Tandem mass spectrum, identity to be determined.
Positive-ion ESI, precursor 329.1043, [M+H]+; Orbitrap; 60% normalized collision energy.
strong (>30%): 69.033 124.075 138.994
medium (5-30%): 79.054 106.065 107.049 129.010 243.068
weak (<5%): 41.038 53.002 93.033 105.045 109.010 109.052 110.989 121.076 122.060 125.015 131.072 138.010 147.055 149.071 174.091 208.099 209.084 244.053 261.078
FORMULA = C18H17ClN2O2
SMILES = Cc1c(NC(=O)c2cccc(Cl)c2)cccc1NC(=O)C1CC1
